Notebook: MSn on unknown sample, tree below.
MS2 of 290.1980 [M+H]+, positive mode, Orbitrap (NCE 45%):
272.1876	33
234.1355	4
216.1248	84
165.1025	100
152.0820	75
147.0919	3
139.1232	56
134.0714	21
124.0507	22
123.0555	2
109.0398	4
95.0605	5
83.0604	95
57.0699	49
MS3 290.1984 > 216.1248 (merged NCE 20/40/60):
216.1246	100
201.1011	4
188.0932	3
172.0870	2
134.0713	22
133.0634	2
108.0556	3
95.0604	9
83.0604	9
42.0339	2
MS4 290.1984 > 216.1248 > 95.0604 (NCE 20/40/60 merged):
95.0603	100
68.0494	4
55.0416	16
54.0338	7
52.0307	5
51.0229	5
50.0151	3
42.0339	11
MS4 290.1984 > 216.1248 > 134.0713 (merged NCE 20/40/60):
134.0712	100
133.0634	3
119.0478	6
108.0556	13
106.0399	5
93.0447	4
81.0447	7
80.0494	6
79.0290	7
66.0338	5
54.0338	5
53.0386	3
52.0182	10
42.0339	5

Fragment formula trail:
C15H24N5O+ -(C4H10O)-> C11H14N5+ -(C6H7N3)-> C5H7N2+
C15H24N5O+ -(C4H10O)-> C11H14N5+ -(C4H6N2)-> C7H8N3+
FORMULA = C15H23N5O
SMILES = CCc1[nH]nc(NC(=O)c2cc(C(C)(C)C)nn2C)c1C
